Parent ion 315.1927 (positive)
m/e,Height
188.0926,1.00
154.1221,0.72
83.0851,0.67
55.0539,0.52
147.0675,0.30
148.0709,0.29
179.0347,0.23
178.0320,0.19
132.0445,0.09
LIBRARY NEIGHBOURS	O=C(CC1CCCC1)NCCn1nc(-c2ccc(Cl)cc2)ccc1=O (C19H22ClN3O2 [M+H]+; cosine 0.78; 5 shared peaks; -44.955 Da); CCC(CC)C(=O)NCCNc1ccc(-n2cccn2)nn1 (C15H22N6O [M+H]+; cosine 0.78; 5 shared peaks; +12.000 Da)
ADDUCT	[M+H]+
FORMULA	C16H22N6O
INSTRUMENT	Orbitrap ID-X
COLLISION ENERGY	NCE 60
